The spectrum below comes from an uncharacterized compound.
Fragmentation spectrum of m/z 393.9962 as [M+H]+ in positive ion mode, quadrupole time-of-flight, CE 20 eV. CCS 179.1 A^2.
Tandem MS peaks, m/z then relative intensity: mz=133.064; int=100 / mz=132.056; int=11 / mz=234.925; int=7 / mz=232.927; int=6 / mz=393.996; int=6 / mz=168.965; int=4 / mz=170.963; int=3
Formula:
C14H12BrN5O2S
Which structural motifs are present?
aniline nitrogen, sulfonamide, benzene ring, aryl bromide
Compound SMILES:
Cc1cc(S(=O)(=O)Nc2ccccc2-n2cnnn2)ccc1Br
Which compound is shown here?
4-bromo-3-methyl-N-[2-(1H-1,2,3,4-tetrazol-1-yl)phenyl]benzene-1-sulfonamide
